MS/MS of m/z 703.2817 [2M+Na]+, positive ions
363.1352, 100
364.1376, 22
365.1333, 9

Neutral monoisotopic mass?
340.1457
From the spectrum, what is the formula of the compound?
C16H24N2O4S
Instrument:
Bruker timsTOF Pro 2
Energy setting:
stepped 20/40/60 eV
CCS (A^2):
250.7
